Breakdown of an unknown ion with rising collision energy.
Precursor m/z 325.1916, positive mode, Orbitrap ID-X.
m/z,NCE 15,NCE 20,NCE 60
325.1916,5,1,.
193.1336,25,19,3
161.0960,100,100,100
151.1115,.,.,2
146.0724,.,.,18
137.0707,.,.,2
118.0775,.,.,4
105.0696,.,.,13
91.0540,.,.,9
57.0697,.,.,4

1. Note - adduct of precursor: [M+H]+
2. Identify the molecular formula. C20H24N2O2
3. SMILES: CC(C)(C)c1ccc(C(=O)NNC(=O)CCc2ccccc2)cc1
